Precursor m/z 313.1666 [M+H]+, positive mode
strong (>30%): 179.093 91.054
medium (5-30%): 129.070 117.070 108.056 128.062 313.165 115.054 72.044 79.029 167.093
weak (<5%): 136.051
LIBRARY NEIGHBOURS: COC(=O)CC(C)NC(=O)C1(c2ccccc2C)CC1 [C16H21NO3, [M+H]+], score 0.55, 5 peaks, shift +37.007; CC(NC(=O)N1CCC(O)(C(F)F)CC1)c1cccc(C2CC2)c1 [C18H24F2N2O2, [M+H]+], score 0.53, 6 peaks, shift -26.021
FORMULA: C17H20N4O2
FRAGMENTS: 179.093 C8H11N4O+, 129.070 C10H9+, 117.070 C9H9+, 108.056 C5H6N3+, 91.054 C7H7+
GROUPS: amide; alcohol; benzene ring
SMILES: CCNC(=O)c1ccc(N2CC(CO)(c3ccccc3)C2)nn1
INSTRUMENT: Bruker timsTOF Pro 2
COLLISION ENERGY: 40 eV
CCS: 180.4
